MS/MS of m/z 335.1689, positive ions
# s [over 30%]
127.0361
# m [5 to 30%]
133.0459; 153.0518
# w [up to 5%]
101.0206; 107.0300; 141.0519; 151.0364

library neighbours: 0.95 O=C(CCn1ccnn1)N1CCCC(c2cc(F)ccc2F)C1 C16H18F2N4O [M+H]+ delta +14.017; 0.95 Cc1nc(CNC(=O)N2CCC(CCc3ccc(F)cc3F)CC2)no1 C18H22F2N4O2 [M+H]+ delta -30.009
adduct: [M+H]+
formula: C17H20F2N4O
precursor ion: C17H21F2N4O+
fragments: 153.0518 C9H7F2+, 127.0361 C7H5F2+
groups: amide, benzene ring, aryl fluoride
smiles: C(=O)(CCn1ccnn1)NCC1(c2c(F)cccc2F)CCCC1
instrument: Bruker timsTOF Pro 2
collision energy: 60 eV
ccs: 177.4
